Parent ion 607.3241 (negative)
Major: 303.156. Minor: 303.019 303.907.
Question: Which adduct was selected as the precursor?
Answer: [2M-H]-
Question: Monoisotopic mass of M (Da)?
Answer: 304.1648
Question: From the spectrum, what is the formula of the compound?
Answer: C14H20N6O2
Question: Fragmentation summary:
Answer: 303.156 C14H19N6O2-
Question: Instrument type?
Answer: Bruker timsTOF Pro 2
Question: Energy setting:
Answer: 20 eV
Question: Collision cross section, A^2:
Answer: 245.6
